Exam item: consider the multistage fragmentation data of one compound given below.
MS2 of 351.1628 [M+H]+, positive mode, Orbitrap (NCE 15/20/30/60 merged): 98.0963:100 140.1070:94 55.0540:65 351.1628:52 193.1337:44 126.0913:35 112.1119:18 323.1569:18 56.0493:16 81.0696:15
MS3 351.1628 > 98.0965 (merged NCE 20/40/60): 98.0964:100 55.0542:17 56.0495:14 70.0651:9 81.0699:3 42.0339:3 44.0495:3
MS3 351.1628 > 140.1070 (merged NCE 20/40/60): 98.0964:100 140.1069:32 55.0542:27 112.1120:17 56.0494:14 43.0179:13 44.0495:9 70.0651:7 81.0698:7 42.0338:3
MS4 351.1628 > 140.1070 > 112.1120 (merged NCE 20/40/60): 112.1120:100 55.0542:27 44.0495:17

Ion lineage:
C17H21F2N4O2+ -(C11H9F2N3O2)-> C6H12N+
C17H21F2N4O2+ -(C9H7F2N3O)-> C8H14NO+ -(CO)-> C7H14N+
1. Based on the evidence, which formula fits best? C17H20F2N4O2
2. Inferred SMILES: CC1CCCCN1C(=O)Cn1cc(COc2cc(F)cc(F)c2)nn1
